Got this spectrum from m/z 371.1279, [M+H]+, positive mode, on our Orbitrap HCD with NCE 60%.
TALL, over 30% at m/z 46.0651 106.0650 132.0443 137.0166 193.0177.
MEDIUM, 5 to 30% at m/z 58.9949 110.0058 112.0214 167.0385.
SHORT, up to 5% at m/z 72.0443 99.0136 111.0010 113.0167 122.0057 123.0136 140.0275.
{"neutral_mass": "370.1212", "formula": "C17H18N6O2S", "groups": "amide, urea, benzene ring, pyrazole, thiazole", "smiles": "CN(C)C(=O)Cc1ccccc1NC(=O)Nc1cn[nH]c1-c1nccs1"}
